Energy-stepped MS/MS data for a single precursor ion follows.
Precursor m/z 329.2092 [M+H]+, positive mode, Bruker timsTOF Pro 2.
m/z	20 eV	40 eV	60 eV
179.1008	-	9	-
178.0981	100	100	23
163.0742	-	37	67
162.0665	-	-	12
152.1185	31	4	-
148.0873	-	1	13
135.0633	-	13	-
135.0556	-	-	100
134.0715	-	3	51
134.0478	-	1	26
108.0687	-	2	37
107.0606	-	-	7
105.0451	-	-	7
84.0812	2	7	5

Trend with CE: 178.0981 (C9H12N3O+) dominant early, 135.0556 (C7H7N2O+) dominant late.
Question: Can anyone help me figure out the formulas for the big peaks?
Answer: 178.0981 C9H12N3O+, 162.0665 C8H8N3O+, 152.1185 C8H14N3+, 148.0873 C8H10N3+, 135.0556 C7H7N2O+, 134.0715 C7H8N3+, 108.0687 C6H8N2+
Question: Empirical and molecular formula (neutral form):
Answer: C17H24N6O
Question: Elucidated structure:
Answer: Cc1ccc(NC(=O)N2CCC(n3cccn3)CC2)c(N(C)C)n1
Question: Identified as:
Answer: N-[2-(dimethylamino)-6-methylpyridin-3-yl]-4-(1H-pyrazol-1-yl)piperidine-1-carboxamide
